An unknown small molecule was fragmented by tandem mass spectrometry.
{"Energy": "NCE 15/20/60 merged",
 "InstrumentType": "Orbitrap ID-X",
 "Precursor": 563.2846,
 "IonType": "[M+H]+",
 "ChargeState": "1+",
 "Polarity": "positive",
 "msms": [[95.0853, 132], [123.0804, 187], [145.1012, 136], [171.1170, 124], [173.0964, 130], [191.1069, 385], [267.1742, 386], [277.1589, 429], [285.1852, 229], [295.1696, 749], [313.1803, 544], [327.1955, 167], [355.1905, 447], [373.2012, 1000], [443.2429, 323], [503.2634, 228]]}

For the [M+H]+ case the neutral comes to 563.2846 - 1.0073 = 562.2773 Da.
Tolerance 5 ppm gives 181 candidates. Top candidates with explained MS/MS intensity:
C24H35FN10O5 -0.5 ppm, 100%
C32H39FN4O2S -0.8 ppm, 100%
C30H42O10 -0.8 ppm, 100%
Fragment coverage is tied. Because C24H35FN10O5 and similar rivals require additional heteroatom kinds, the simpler C30H42O10 is chosen (-0.8 ppm; RDBE 10).
Main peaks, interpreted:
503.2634 C28H39O8+, loss of acetic acid (C2H4O2)
443.2429 C26H35O6+, loss of C4H8O4
373.2012 C22H29O5+, loss of C8H14O5
355.1905 C22H27O4+, loss of C8H16O6
191.1069 C12H15O2+, loss of C18H28O8
Class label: Lipids and lipid-like molecules > Prenol lipids > Diterpenoids
Formula C30H42O10 - structure C(CC)C(=O)OC1C(C)CC2(OC(C)=O)C(=O)C3(C)C4CC(C)(C)C(OC(C)=O)C4C(=O)C3(C)C(OC(C)=O)C12.
